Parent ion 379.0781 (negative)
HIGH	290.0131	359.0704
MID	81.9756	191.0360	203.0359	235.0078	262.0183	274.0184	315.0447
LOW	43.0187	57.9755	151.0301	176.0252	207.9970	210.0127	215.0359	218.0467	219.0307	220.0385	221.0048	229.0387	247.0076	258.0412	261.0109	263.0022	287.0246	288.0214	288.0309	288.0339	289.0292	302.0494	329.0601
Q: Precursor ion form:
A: [M-H]-
Q: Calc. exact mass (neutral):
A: 380.0856
Q: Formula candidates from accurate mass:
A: C18H13FN6OS (-0.5 ppm), C10H17FN8O3S2 (+1.2 ppm), C14H22Cl2N4O2S (+3.5 ppm), C19H14FN4O2P (+4.0 ppm); 88 CHNOPSFCl formulas within 5 ppm
Q: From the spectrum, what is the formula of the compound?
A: C18H13FN6OS
Q: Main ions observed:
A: 359.0704 C18H11N6OS-, 288.0339 C15H6N5S-, 274.0184 C14H4N5S-, 262.0183 C13H4N5S-
Q: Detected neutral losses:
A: FH (hydrogen fluoride) to 359.0704
Q: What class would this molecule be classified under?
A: Aminothiophenes
Q: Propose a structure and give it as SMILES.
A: N#Cc1ccc(-c2c(-c3ncn[nH]3)sc(N3CCOCC3)c2C#N)c(F)c1
Q: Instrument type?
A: Orbitrap ID-X, MSn scans merged into one pseudo-MS2
Q: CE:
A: merged NCE 15/20/40/60
